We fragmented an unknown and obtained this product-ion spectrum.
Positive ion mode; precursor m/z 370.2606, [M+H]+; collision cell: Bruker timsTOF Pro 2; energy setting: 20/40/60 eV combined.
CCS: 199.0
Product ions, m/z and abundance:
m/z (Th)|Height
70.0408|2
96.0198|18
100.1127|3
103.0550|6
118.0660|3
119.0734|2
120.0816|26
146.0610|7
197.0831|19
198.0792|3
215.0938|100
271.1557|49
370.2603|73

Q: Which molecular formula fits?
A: C21H31N5O
Q: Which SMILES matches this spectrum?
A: CC1CCN(C(CNC(=O)c2ncn(C(C)(C)C)n2)c2ccccc2)CC1
